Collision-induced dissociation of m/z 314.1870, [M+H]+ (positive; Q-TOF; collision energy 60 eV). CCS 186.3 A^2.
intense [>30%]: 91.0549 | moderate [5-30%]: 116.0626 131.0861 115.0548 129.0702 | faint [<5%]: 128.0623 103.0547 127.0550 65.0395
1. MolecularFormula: C18H23N3O2
2. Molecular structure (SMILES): CC(=Cc1ccccc1)CN1CC(C)OC(c2nnc(C)o2)C1
